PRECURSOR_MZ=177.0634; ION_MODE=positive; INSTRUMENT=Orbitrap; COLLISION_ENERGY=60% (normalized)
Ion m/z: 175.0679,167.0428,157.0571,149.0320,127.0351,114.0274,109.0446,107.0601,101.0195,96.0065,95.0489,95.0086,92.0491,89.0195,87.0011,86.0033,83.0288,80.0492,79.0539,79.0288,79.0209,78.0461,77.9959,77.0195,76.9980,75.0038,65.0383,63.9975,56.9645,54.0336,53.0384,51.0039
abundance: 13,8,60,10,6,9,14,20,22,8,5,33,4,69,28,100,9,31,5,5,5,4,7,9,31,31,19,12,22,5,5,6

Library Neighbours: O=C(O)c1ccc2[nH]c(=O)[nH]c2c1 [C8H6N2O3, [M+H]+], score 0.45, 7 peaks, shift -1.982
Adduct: [M+Na]+
Candidate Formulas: C7H10N2O2 (-0.3 ppm)
Formula: C7H10N2O2
Fragments: 149.0320 C5H6N2NaO2+; 107.0601 C6H7N2+; 80.0492 C5H6N+
Smiles: CCc1cc(C(=O)O)nn1C
